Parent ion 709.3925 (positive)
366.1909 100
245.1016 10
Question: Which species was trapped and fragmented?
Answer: [2M+Na]+
Question: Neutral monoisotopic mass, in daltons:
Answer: 343.2008
Question: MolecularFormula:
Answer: C18H25N5O2
Question: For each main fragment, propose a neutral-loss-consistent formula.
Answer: 366.1909 C18H25N5NaO2+, 245.1016 C10H14N4NaO2+
Question: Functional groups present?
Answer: urea, benzene ring
Question: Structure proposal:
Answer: CN(Cc1ccccc1)C(=O)NCCCn1nc2n(c1=O)CCCC2
Question: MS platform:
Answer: Bruker timsTOF Pro 2
Question: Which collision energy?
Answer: stepped 20/40/60 eV
Question: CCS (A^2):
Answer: 263.9
